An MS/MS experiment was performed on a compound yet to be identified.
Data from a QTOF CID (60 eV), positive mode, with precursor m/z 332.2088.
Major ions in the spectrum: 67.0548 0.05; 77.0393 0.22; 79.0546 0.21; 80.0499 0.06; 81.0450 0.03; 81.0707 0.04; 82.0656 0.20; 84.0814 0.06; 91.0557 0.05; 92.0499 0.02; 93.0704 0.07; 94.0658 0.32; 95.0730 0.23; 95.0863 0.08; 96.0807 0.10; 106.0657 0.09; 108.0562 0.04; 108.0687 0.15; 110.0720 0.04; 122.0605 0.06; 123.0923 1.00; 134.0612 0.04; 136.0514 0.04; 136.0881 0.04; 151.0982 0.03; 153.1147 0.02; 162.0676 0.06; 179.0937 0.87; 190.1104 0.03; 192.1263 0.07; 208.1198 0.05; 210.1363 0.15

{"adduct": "[M+H]+", "formula": "C17H25N5O2", "smiles": "CNC(=O)c1nc(C2CCN(C(=O)C3CC3C3CCC3)CC2)n[nH]1", "name": "rac-3-{1-[(1R,2S)-2-cyclobutylcyclopropanecarbonyl]piperidin-4-yl}-N-methyl-1H-1,2,4-triazole-5-carboxamide"}
